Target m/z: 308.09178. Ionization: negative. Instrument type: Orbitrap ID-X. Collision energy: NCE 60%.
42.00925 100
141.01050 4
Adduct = [M-H]-
Candidate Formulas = C13H16ClN5O2 (-0.6 ppm), C6H15F4N7OS (-1.4 ppm), C8H17Cl2N9 (+2.1 ppm), C10H17ClFN5O3 (-4.3 ppm); 26 CHNOPSFCl formulas within 5 ppm
Formula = C13H16ClN5O2
Smiles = CCCn1nnnc1NC(=O)COc1ccc(Cl)cc1C
